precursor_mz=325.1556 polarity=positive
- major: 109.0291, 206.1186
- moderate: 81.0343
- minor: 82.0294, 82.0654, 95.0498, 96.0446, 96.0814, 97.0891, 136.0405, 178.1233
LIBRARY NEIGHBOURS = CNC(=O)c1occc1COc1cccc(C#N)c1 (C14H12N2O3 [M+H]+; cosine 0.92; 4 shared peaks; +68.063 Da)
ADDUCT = [M+H]+
CANDIDATE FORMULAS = C12H26ClN4O2P (+0.4 ppm), C19H20N2O3 (+2.9 ppm), C7H20F4N8S (+4.8 ppm), C14H21ClN6O (+5.5 ppm), C12H17FN8O2 (+7.6 ppm); 42 CHNOPSFCl formulas within 10 ppm
FORMULA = C19H20N2O3
FRAGMENTS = 206.1186 C12H16NO2+, 109.0291 C6H5O2+, 81.0343 C5H5O+
SMILES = N#Cc1cccc(OCc2ccoc2C(=O)N2CCCCCC2)c1
INSTRUMENT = Bruker timsTOF Pro 2
COLLISION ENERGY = 40 eV
CCS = 182.1
